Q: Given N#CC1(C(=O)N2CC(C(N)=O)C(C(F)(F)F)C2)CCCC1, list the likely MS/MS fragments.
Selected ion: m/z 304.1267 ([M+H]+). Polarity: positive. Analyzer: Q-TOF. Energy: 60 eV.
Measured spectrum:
65.038 / 18, 66.034 / 6, 67.054 / 100, 77.039 / 5, 89.020 / 7, 94.066 / 15, 96.044 / 5, 97.053 / 4, 98.040 / 7, 109.026 / 6, 116.031 / 12, 118.046 / 3, 136.037 / 5, 138.053 / 9, 166.048 / 10, 204.101 / 3
CCS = 161.7
